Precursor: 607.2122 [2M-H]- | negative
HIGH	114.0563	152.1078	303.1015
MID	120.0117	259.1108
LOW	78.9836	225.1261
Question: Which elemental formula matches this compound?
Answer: C12H20N2O5S
Question: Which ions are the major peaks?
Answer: 303.1015 C12H19N2O5S-, 259.1108 C11H19N2O3S-, 152.1078 C9H14NO-, 120.0117 C3H6NO2S-, 114.0563 C5H8NO2-
Question: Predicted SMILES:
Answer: CS(=O)(=O)N1CCCC(C(=O)N2CCCC2C(=O)O)C1
Question: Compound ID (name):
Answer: (2R)-1-(1-methanesulfonylpiperidine-3-carbonyl)pyrrolidine-2-carboxylic acid
Question: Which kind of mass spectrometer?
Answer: Bruker timsTOF Pro 2
Question: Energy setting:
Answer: 60 eV
Question: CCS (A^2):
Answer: 228.5
